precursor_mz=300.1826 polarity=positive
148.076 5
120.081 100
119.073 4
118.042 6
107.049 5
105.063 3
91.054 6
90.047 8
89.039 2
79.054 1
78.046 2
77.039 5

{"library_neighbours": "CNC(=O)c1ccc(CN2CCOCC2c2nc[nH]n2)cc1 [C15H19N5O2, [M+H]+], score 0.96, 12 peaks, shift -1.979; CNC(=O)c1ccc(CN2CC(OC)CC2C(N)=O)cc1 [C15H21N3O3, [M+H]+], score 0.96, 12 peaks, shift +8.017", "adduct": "[M+H]+", "formula": "C16H21N5O", "fragments": "148.076 C9H10NO+, 120.081 C8H10N+, 119.073 C8H9N+, 118.042 C6H4N3+, 107.049 C7H7O+, 91.054 C7H7+, 90.047 C7H6+, 77.039 C6H5+", "groups": "amide, tertiary amine, benzene ring, piperidine", "smiles": "c1(CN2CCCCC2c2nc[nH]n2)ccc(C(=O)NC)cc1", "instrument": "Bruker timsTOF Pro 2", "collision_energy": "60 eV", "ccs": "176.4"}
